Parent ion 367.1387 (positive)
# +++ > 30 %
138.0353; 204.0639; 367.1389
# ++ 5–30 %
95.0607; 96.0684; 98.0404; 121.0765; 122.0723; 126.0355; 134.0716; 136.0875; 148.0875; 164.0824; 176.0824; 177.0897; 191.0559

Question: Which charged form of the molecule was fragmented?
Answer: [M+H]+
Question: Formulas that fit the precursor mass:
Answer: C14H27ClN4OS2 (-0.2 ppm), C9H19ClF4N8O (+2.1 ppm), C17H17F3N4O2 (+2.9 ppm); 100 CHNOPSFCl formulas within 10 ppm
Question: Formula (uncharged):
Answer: C17H17F3N4O2
Question: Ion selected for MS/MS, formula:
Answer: C17H18F3N4O2+
Question: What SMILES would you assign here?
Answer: C(F)(F)COc1cc(F)ccc1NCc1cc(-c2cnn(C)c2C)no1
Question: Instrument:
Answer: Bruker timsTOF Pro 2
Question: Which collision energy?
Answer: stepped 20/40/60 eV
Question: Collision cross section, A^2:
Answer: 188.9
